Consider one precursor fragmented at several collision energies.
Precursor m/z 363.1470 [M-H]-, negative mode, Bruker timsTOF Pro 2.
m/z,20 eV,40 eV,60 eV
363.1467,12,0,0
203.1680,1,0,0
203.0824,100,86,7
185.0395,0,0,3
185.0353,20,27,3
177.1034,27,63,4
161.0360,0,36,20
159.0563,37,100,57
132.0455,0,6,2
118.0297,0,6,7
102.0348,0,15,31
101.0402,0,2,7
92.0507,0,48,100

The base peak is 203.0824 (C11H11N2O2-) when the collision energy is low and 92.0507 (C6H6N-) when it is high.
fragments: 203.0824 C11H11N2O2-, 185.0353 C10H5N2O2-, 177.1034 C10H13N2O-, 161.0360 C8H5N2O2-, 159.0563 C9H7N2O-, 102.0348 C7H4N-, 92.0507 C6H6N-
formula: C20H20N4O3
smiles: CCCNC(=O)c1ccccc1NC(=O)Cc1n[nH]c(=O)c2ccccc12
name: 2-[2-(4-oxo-3,4-dihydrophthalazin-1-yl)acetamido]-N-propylbenzamide
